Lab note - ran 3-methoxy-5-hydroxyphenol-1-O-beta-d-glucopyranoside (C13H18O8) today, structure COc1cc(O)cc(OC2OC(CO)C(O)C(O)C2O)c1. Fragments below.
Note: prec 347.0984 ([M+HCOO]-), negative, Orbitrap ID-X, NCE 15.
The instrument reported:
{44.9979, 9} CHO2-;{101.0242, 3} C4H5O3-;{139.0399, 100} C7H7O3-;{161.0453, 20} C6H9O5-;{163.0397, 2} C9H7O3-;{301.0914, 66} C13H17O8-;{347.0963, 6}
